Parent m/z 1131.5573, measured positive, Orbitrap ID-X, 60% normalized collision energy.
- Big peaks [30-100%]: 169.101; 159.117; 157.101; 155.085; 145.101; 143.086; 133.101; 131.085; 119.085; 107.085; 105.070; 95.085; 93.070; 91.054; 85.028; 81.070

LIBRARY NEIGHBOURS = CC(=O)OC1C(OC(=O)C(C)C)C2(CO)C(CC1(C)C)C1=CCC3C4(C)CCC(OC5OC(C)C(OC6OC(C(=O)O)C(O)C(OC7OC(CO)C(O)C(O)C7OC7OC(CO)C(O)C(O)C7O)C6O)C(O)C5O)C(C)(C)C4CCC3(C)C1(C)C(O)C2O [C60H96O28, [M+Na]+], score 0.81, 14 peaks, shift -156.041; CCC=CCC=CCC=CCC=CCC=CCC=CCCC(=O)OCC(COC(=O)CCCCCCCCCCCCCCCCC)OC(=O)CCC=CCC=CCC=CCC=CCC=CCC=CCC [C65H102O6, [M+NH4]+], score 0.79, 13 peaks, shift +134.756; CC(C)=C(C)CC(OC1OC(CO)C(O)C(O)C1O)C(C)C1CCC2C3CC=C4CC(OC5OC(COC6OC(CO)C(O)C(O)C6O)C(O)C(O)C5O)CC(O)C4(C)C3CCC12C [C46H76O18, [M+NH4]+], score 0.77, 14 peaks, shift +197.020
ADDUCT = [M+H]+
FORMULA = C55H86O24
NP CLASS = Terpenoids; Triterpenoids; Oleanane triterpenoids
SMILES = CC=C(C)C(=O)OC1C(O)C2(COC(C)=O)C(O)CC3(C)C(=CCC4C5(C)CCC(OC6OC(C(=O)O)C(OC7OC(CO)C(O)C(O)C7O)C(O)C6OC6OC(CO)C(O)C(O)C6O)C(C)(CO)C5CCC43C)C2CC1(C)C
REPORTED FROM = Aesculus chinensis, Aesculus hippocastanum
